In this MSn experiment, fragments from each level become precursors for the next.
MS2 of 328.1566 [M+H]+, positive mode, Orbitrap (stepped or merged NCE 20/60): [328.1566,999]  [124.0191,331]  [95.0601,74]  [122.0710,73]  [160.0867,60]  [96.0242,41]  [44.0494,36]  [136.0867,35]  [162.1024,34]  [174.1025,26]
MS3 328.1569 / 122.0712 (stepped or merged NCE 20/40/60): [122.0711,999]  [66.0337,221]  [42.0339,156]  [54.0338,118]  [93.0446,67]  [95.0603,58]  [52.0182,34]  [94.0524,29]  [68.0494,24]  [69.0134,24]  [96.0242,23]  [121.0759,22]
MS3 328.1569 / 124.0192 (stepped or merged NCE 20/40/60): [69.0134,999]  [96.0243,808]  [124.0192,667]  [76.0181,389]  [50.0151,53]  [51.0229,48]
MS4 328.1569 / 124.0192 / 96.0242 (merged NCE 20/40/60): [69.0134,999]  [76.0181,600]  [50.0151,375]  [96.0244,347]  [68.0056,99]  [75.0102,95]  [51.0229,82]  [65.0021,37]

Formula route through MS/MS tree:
C17H19FN5O+, minus C11H11FN2O gives C6H8N3+
C17H19FN5O+, minus C11H16N4 gives C6H3FNO+, minus CO gives C5H3FN+
1. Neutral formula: C17H18FN5O
2. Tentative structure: Cc1cc(N2CC3CN(C(=O)c4ccncc4F)CC3C2)ncn1
